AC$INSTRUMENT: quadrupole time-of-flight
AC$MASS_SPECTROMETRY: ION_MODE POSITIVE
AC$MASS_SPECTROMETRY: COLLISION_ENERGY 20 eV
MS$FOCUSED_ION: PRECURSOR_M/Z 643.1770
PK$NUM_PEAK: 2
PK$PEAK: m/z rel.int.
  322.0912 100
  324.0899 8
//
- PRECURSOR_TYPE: [2M+H]+
- What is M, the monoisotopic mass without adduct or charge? 321.0835
- Elemental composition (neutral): C16H16FNO3S
